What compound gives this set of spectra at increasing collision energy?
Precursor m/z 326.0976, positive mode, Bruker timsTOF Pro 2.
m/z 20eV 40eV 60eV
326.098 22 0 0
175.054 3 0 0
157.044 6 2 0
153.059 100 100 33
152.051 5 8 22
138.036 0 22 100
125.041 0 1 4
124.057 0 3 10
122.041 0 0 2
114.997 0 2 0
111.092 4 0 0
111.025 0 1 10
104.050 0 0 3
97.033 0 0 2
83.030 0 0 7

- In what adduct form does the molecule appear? [M+H]+
- Main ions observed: 152.051 C8H7FNO+, 138.036 C7H5FNO+, 111.025 C6H4FO+
- What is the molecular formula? C14H16FN3O3S
- What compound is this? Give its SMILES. n1(C(C)C)cnc(S(=O)(=O)N2CCOc3cc(F)ccc32)c1
